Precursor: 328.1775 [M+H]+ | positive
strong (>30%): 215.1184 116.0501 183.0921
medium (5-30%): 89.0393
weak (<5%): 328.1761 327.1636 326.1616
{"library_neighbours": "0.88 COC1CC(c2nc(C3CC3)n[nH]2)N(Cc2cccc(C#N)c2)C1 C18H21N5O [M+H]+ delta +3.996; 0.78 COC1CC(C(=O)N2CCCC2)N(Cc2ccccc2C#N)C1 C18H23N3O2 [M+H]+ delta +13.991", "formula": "C17H21N5O2", "precursor_ion": "C17H22N5O2+", "smiles": "CCn1c(C2CC(OC)CN2Cc2cccc(C#N)c2)n[nH]c1=O", "instrument": "Bruker timsTOF Pro 2", "collision_energy": "20/40/60 eV combined", "ccs": "181.7"}
